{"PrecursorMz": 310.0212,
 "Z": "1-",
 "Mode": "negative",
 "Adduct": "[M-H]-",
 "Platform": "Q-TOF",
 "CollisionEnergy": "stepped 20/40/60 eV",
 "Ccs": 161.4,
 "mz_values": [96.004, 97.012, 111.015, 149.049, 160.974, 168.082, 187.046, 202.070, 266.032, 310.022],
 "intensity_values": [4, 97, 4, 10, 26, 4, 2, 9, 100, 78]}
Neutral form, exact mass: 311.0286. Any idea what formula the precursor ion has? C13H12NO4S2-. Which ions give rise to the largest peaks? 266.032 C12H12NO2S2-; 160.974 C5H5O2S2-; 149.049 C8H7NO2-; 97.012 C5H5S-; 96.004 C5H4S-. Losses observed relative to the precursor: CO2 (carbon dioxide) to 266.032. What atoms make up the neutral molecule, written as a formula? C13H13NO4S2. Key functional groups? carboxylic acid; aniline nitrogen; sulfonamide; benzene ring; thiophene. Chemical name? 3-methyl-2-(5-methylthiophene-2-sulfonamido)benzoic acid. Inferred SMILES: Cc1ccc(S(=O)(=O)Nc2c(C)cccc2C(=O)O)s1.
